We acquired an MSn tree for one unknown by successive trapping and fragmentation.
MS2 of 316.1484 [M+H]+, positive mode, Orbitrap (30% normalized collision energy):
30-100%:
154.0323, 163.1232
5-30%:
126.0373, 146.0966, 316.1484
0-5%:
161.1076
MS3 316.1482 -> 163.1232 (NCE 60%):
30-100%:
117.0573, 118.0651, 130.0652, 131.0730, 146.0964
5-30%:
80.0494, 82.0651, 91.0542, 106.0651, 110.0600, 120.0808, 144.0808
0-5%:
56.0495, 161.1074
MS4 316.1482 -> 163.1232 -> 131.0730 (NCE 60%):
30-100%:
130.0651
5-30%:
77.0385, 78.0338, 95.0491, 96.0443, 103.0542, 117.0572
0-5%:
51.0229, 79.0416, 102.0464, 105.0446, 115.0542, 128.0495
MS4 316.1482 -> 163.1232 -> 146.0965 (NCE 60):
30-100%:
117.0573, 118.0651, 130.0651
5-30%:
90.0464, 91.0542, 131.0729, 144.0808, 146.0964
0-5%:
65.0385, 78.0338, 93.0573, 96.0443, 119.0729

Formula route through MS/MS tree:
C17H22N3OS+ -(C7H7NOS)-> C10H15N2+ -(CH6N)-> C9H9N+
C17H22N3OS+ -(C7H7NOS)-> C10H15N2+ -(H3N)-> C10H12N+
Anyone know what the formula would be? C17H21N3OS
Report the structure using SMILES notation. CCc1nc(CC(=O)N2CCC(c3ccccn3)CC2)cs1
Compound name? 2-(2-ethyl-1,3-thiazol-4-yl)-1-[4-(pyridin-2-yl)piperidin-1-yl]ethan-1-one
